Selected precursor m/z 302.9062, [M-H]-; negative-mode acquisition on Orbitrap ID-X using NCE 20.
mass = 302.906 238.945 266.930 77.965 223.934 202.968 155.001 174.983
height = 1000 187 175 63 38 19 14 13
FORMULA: C6H6Cl2N2O4S2
CLASS: Benzenoids > Benzene and substituted derivatives > Benzenesulfonamides
SMILES: NS(=O)(=O)c1cc(Cl)c(Cl)c(S(N)(=O)=O)c1
NAME: dichlorphenamide
